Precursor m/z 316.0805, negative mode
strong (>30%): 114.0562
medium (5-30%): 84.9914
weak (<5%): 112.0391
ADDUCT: [M-H]-
FORMULA: C14H14F3NO4
GROUPS: carboxylic acid, amide, benzene ring, pyrrolidine, trifluoromethyl
SMILES: O=C(O)C1CCCN1C(=O)Cc1cccc(OC(F)(F)F)c1
INSTRUMENT: Bruker timsTOF Pro 2
COLLISION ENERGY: 60 eV
CCS: 171.0
